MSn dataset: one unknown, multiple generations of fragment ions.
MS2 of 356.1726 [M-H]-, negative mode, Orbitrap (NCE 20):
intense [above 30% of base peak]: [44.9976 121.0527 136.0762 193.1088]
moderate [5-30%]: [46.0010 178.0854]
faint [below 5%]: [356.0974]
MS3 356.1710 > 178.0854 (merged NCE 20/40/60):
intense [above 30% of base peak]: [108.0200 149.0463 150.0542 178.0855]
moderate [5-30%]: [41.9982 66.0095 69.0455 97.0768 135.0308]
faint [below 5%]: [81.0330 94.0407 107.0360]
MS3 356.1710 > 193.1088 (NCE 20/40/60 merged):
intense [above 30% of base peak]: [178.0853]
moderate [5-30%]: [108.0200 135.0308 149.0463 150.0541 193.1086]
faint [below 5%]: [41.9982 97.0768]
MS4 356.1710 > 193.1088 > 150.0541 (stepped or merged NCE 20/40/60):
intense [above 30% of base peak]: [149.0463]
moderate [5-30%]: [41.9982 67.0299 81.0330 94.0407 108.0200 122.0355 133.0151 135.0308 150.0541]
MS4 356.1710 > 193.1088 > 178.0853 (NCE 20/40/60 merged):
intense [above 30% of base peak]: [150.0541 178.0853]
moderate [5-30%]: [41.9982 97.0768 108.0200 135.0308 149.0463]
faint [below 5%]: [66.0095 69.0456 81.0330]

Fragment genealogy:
C18H22N5O3- -(C10H12NO2)-> C8H10N4O-
C18H22N5O3- -(C9H9NO2)-> C9H13N4O- -(C3H7)-> C6H6N4O-
C18H22N5O3- -(C9H9NO2)-> C9H13N4O- -(CH3)-> C8H10N4O-
Empirical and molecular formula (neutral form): C18H23N5O3
Q: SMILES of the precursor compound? C1CCN(c2nc(OC)ncc2NC(=O)Nc2ccc(OC)cc2C)C1
